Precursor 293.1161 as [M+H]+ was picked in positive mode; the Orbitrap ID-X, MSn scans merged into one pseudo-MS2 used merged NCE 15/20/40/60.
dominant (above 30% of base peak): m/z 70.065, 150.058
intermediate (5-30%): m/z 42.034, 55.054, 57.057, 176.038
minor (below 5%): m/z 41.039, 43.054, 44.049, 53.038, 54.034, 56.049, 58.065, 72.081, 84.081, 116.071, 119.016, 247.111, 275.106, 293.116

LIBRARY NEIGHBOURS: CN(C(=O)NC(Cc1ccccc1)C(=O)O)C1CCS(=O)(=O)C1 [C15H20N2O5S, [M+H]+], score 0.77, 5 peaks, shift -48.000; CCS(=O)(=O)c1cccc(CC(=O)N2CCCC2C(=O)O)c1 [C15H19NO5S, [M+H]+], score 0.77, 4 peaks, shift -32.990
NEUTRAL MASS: 292.1093
FORMULA: C11H20N2O5S
FRAGMENTS: 150.058 C5H12NO2S+; 70.065 C4H8N+; 55.054 C4H7+
SMILES: CC(C)C(NC(=O)N(C)C1CCS(=O)(=O)C1)C(=O)O
